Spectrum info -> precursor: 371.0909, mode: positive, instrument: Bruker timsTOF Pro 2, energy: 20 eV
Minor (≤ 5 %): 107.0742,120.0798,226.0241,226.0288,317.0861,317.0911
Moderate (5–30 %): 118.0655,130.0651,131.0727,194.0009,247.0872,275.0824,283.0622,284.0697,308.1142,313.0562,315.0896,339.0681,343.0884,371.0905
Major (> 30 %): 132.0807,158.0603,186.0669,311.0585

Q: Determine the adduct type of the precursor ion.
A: [M+H]+
Q: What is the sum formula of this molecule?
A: C18H15ClN4O3
Q: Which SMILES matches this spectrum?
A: COC(=O)c1ccc(Cl)c(NC(=O)c2cn(-c3ccc(C)cc3)nn2)c1
